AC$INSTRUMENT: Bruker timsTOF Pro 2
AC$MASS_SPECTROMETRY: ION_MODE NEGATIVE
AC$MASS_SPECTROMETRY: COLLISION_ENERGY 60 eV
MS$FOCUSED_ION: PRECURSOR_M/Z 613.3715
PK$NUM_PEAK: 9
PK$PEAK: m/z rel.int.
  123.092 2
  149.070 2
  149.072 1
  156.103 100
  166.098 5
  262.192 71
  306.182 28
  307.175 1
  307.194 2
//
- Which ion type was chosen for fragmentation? [2M-H]-
- Deduce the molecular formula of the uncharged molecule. C16H25N3O3
- Fragment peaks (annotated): 306.182 C16H24N3O3-; 262.192 C15H24N3O-; 156.103 C8H14NO2-
- Groups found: carboxylic acid; amide; pyrazole
- Structural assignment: Cc1nn(C)cc1CCC(=O)NC1(C(=O)O)CCC(C)CC1
